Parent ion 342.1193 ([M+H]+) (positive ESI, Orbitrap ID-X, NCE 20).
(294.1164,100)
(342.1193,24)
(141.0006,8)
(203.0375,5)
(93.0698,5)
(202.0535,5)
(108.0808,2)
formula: C16H23NO3S2
fragments: 294.1164 C15H20NO3S+, 141.0006 C6H5O2S+, 93.0698 C7H9+
smiles: CCOc1ccccc1S(=O)(=O)N1C2CCC1CC(SC)C2
